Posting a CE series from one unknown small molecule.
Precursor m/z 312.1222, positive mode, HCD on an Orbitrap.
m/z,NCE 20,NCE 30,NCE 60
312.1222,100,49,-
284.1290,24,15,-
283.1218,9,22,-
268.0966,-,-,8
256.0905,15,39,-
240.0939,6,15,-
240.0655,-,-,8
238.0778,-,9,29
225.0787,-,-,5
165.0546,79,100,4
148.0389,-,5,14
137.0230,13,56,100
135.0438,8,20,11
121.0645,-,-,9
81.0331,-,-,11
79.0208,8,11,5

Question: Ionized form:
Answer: [M+H]+
Question: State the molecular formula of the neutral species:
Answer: C18H17NO4
Question: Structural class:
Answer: Benzenoids / Phenol ethers
Question: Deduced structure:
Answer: CCOc1ccc(-c2oncc2-c2ccc(OC)cc2)c(O)c1
Question: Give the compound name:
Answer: 5-ethoxy-2-[4-(4-methoxyphenyl)-1,2-oxazol-5-yl]phenol
